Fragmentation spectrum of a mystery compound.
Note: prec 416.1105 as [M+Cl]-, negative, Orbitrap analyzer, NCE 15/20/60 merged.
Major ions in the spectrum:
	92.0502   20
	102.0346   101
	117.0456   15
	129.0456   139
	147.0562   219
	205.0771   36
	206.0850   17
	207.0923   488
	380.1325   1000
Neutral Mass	381.1401
Precursor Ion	C20H17ClF2N5O-
Fragments	380.1325 C20H16F2N5O-; 207.0923 C14H11N2-; 205.0771 C14H9N2-; 129.0456 C8H5N2-; 102.0346 C7H4N-
Formula	C20H17F2N5O
Groups	amide, benzene ring, imidazole, pyrazole
Smiles	Cn1ncc(NC(=O)C(c2ccccc2)n2cnc3ccccc32)c1C(F)F
